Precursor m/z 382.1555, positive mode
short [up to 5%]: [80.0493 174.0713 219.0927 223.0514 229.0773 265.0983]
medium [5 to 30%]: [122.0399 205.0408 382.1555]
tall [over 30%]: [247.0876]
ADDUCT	[M+H]+
NEUTRAL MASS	381.1489
FORMULA	C21H20FN3O3
FRAGMENTS	247.0876 C13H12FN2O2+, 229.0773 C13H10FN2O+, 205.0408 C10H6FN2O2+
NAME	N-(3-acetylphenyl)-1-(4-fluorophenyl)-4-propoxy-1H-pyrazole-3-carboxamide
SMILES	CCCOc1cn(-c2ccc(F)cc2)nc1C(=O)Nc1cccc(C(C)=O)c1
INSTRUMENT	Orbitrap ID-X
COLLISION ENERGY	merged NCE 15/20/60
